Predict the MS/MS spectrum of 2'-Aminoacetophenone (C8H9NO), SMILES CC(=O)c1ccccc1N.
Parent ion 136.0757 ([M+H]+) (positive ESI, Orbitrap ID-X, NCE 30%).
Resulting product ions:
strong (>30%): 91.0541 [C7H7+] 118.0650 [C8H8N+]
medium (5-30%): 43.0178 [C2H3O+] 94.0649 [C6H8N+] 117.0573 [C8H7N+] 136.0757 [C8H10NO+]
